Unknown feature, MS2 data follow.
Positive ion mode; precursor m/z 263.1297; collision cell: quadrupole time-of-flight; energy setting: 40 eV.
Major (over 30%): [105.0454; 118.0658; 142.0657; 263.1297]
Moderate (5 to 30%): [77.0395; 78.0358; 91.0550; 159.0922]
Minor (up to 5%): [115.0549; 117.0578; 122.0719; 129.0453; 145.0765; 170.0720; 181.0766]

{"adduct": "[M+H]+", "neutral_mass": "262.1218", "fragments": "78.0358 C5H4N+; 77.0395 C6H5+", "diagnostic_ions": "77.0395 = phenyl", "formula": "C16H14N4", "groups": "aniline nitrogen, benzene ring, pyridine, pyrimidine", "smiles": "c1(Nc2ccccc2)cc(C)nc(-c2ccccn2)n1"}
